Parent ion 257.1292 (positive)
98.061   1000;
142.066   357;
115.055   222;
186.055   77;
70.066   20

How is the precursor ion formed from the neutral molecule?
[M+H]+
Determine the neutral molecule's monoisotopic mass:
256.1212
Which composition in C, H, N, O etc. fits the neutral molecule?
C15H16N2O2
Observed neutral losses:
C4H9N (pyrrolidine) to 186.055
Diagnostic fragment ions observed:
70.066 = pyrrolinium (proline/pyrrolidine immonium)
Please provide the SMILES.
Cc1ccc2cccc(OC(=O)N3CCCC3)c2n1
Which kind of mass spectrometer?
Bruker timsTOF Pro 2
Collision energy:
40 eV
CCS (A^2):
155.9
